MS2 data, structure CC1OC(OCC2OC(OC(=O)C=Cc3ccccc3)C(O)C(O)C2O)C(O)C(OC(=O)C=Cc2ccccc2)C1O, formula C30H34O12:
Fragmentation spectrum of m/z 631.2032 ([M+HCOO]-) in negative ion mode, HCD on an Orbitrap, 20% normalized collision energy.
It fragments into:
147.045 (100), 163.061 (2), 189.055 (5), 205.071 (3)
